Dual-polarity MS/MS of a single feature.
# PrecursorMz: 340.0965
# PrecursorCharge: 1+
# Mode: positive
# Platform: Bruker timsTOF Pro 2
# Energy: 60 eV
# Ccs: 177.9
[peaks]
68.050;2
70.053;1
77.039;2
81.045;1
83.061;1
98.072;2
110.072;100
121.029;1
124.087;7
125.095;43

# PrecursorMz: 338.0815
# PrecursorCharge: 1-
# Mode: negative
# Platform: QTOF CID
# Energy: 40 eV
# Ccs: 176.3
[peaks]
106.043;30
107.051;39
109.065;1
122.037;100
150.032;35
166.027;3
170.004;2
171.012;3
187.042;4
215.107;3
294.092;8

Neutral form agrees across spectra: 339.0892 from 340.0965 as [M+H]+, 339.0888 from 338.0815 as [M-H]-.
Give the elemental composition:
C14H17N3O5S
Which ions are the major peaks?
from the [M-H]- precursor, 294.092 C13H16N3O3S-; 171.012 C7H7O3S-; 107.051 C7H7O-
2D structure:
CCc1cc(NS(=O)(=O)c2cc(C)cc(C(=O)O)c2O)nn1C
